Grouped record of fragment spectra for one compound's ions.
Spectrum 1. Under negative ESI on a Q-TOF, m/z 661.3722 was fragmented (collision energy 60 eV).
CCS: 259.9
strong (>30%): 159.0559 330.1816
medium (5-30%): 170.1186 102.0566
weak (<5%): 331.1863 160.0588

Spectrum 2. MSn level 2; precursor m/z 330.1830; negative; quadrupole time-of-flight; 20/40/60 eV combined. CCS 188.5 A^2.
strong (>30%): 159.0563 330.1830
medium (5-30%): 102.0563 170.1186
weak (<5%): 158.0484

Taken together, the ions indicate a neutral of 331.1897 from 661.3722 as [2M-H]-; 331.1903 from 330.1830 as [M-H]-.
{"formula": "C18H25N3O3", "fragments": "from the [2M-H]- precursor, 330.1816 C18H24N3O3-; 170.1186 C9H16NO2-; 159.0559 C9H7N2O-; 102.0566 C4H8NO2-", "smiles": "CCC(OC1CCCC1)C(=O)NC(C)c1ccc2[nH]c(=O)[nH]c2c1"}
